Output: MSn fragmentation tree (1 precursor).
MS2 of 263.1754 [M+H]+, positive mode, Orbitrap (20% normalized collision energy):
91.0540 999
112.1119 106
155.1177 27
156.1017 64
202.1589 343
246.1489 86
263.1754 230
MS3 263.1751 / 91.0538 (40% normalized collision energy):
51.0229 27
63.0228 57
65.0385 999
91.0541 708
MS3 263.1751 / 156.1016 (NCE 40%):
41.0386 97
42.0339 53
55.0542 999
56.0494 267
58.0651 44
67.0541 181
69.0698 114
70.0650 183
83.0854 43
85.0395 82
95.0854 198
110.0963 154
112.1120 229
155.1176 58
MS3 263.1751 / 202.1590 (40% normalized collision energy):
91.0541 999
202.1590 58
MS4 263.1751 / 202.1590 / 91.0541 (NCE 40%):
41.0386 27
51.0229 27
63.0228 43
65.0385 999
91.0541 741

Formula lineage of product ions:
C15H23N2O2+, minus C8H16N2O2 gives C7H7+
C15H23N2O2+, minus C7H9N gives C8H14NO2+
C15H23N2O2+, minus CH3NO2 gives C14H20N+, minus C7H13N gives C7H7+
Formula	C15H22N2O2
Smiles	CC1(C)CC(N)CN(C(=O)OCc2ccccc2)C1
